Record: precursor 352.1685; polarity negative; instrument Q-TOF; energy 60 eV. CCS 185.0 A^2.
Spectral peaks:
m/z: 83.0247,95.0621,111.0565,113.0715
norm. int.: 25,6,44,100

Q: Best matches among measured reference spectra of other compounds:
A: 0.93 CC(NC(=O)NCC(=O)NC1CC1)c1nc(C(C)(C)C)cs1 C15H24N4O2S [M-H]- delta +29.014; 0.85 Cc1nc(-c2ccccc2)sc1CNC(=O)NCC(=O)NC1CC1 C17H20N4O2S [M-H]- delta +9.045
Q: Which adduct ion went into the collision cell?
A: [M+HCOO]-
Q: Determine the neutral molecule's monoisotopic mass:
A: 307.1696
Q: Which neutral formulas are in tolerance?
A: C18H26ClNO (0.0 ppm), C17H26NO2P (+0.6 ppm), C16H22FN3O2 (+2.3 ppm); 15 CHNOPSFCl formulas within 10 ppm
Q: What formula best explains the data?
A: C16H22FN3O2
Q: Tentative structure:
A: CC(C)(CNC(=O)NCC(=O)NC1CC1)c1ccc(F)cc1
Q: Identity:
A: N-cyclopropyl-2-({[2-(4-fluorophenyl)-2-methylpropyl]carbamoyl}amino)acetamide
